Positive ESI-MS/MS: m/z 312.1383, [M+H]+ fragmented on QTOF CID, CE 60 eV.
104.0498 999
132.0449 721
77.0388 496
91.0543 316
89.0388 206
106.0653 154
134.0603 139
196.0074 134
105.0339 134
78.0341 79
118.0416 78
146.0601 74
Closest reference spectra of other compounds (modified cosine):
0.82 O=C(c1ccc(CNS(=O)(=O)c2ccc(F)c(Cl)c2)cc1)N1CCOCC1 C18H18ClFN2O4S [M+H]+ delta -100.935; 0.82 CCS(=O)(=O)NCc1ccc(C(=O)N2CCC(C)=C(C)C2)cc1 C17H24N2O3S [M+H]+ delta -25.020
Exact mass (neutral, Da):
311.1304
Possible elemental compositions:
C14H21N3O3S (+2.1 ppm), C17H17F4N (+4.2 ppm), C16H19F2NO3 (-7.3 ppm), C9H19F2N7OS (-9.5 ppm); 34 CHNOPSFCl formulas within 10 ppm
Which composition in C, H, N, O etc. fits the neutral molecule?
C14H21N3O3S
For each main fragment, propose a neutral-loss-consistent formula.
196.0074 C8H6NO3S+, 134.0603 C8H8NO+, 132.0449 C8H6NO+, 106.0653 C7H8N+, 104.0498 C7H6N+, 91.0543 C7H7+, 89.0388 C7H5+, 77.0388 C6H5+
Which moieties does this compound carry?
amide; sulfonamide; benzene ring; piperidine
Please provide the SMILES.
CC1CCCCN1C(=O)c1ccc(CNS(N)(=O)=O)cc1
